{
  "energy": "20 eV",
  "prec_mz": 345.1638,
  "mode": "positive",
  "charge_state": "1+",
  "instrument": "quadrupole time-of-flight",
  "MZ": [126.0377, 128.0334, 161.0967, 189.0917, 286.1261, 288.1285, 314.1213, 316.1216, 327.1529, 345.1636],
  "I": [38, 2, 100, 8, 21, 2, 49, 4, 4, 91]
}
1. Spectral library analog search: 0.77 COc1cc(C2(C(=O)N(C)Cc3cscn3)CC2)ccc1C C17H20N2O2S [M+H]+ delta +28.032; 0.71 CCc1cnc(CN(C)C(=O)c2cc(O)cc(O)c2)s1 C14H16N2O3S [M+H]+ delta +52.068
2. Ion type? [M+H]+
3. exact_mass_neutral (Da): 344.1558
4. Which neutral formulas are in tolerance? C19H24N2O2S (+2.0 ppm), C11H29ClN6S2 (-5.3 ppm), C16H28N2O2S2 (-7.8 ppm), C17H23F3N2S (+9.1 ppm); 64 CHNOPSFCl formulas within 10 ppm
5. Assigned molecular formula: C19H24N2O2S
6. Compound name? N-[(2-ethyl-1,3-thiazol-4-yl)methyl]-1-(3-methoxy-4-methylphenyl)-N-methylcyclopropane-1-carboxamide
7. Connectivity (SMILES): CCc1nc(CN(C)C(=O)C2(c3ccc(C)c(OC)c3)CC2)cs1
